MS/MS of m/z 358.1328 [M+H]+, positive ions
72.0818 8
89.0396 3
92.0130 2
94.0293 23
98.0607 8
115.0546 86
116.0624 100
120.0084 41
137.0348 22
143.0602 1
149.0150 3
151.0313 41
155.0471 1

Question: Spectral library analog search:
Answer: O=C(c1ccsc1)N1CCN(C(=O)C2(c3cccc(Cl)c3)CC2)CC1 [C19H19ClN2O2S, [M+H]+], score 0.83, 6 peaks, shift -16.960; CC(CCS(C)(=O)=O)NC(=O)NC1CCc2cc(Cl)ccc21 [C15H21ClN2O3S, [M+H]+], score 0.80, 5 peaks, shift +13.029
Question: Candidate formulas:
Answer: C19H20ClN3O2 (+3.1 ppm), C13H20F4N3O2P (+7.3 ppm), C12H25ClFN5S2 (+8.8 ppm), C13H25Cl2N3O4 (+9.3 ppm), C20H23NOS2 (+9.6 ppm); 73 CHNOPSFCl formulas within 10 ppm
Question: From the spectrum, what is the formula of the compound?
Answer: C19H20ClN3O2
Question: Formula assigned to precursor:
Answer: C19H21ClN3O2+
Question: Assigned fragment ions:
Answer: 151.0313 C9H8Cl+, 137.0348 C6H5N2O2+, 120.0084 C6H2NO2+, 116.0624 C9H8+, 115.0546 C9H7+, 98.0607 C5H8NO+, 94.0293 C5H4NO+, 72.0818 C4H10N+
Question: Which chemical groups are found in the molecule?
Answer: amide, benzene ring, pyrrolidine, aryl chloride
Question: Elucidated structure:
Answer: O=C(NC1CCc2c(Cl)cccc21)c1c[nH]c(C(=O)N2CCCC2)c1
Question: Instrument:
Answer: Bruker timsTOF Pro 2
Question: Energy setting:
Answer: 60 eV
Question: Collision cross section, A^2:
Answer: 194.3
